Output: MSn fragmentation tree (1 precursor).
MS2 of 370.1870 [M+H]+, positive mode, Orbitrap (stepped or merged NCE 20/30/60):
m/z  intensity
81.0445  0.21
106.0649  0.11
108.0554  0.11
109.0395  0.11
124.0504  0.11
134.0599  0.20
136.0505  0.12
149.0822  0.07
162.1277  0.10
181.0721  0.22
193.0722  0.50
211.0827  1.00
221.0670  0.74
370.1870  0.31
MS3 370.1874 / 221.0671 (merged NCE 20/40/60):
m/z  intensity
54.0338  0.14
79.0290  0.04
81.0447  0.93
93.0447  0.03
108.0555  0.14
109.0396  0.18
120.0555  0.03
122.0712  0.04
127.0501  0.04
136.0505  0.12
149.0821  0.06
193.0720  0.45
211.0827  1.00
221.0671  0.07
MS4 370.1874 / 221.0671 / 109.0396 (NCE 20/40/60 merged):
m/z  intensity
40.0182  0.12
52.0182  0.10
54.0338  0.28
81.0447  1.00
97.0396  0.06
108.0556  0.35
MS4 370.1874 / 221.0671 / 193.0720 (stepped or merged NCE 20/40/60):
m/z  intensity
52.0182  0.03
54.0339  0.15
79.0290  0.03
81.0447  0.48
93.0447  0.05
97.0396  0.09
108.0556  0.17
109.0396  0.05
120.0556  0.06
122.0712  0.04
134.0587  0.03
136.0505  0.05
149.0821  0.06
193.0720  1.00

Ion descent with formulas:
C19H24N5O3+, minus C10H15N gives C9H9N4O3+, minus CO gives C8H9N4O2+
FORMULA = C19H23N5O3
SMILES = CCC(C)c1ccc(NC(=O)Cn2cnc3c2c(=O)n(C)c(=O)n3C)cc1
